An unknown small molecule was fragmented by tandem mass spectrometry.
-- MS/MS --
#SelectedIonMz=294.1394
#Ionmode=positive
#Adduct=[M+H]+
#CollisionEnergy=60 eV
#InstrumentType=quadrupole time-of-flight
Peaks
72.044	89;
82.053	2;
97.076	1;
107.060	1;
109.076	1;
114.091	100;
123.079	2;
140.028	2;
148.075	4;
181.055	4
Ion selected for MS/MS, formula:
C13H20N5OS+
Lost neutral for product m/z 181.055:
C6H11NO
Formula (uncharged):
C13H19N5OS
SMILES:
Cc1cc2nnc(SCCCC(=O)N(C)C)n2c(C)n1
